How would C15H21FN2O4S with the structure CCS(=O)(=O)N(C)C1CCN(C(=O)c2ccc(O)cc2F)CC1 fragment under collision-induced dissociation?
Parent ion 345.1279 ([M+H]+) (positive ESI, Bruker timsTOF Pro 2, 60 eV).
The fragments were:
add_peak(141.070, 0.04);
add_peak(139.020, 1.00) = C7H4FO2+;
add_peak(111.025, 0.14) = C6H4FO+;
add_peak(84.081, 0.07) = C5H10N+;
add_peak(83.029, 0.23) = C5H4F+
CCS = 176.3
